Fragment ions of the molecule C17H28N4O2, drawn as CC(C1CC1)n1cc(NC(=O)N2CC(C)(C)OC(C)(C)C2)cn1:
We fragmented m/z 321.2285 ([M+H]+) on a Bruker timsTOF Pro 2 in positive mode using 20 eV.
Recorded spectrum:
69.071:3[C5H9+] 126.128:19[C8H16N+] 144.139:5[C8H18NO+] 178.098:9[C9H12N3O+] 235.156:51[C12H19N4O+] 253.167:100[C12H21N4O2+] 303.219:2[C17H27N4O+] 321.230:29[C17H29N4O2+]
CCS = 190.2
